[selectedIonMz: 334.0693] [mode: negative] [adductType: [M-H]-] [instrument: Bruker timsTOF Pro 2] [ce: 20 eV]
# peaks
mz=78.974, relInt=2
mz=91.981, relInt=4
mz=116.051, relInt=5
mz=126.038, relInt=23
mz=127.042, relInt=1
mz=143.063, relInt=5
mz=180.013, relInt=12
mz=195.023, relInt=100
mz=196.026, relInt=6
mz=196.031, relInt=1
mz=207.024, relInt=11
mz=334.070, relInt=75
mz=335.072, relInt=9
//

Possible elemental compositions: C7H19ClFN7OS2 (+0.2 ppm), C15H17N3O2S2 (+1.1 ppm), C15H14FN3O3S (+7.7 ppm); 87 CHNOPSFCl formulas within 10 ppm. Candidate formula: C15H17N3O2S2. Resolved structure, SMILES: CCc1cnc(CCNS(=O)(=O)Cc2cccc(C#N)c2)s1.
